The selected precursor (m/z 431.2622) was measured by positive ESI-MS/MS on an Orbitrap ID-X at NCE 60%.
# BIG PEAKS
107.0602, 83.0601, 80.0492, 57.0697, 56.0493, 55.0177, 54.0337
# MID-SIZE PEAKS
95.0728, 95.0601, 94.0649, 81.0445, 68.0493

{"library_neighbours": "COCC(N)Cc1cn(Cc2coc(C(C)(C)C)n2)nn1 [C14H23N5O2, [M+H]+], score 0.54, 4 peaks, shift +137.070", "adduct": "[M+H]+", "formula": "C19H30N10O2", "fragments": "107.0602 C6H7N2+; 95.0601 C5H7N2+; 81.0445 C4H5N2+; 57.0697 C4H9+", "smiles": "CC(C)(C)n1cc(CN(Cc2cn(CC(=O)O)nn2)Cc2cn(C(C)(C)C)nn2)nn1", "name": "BTTAA"}
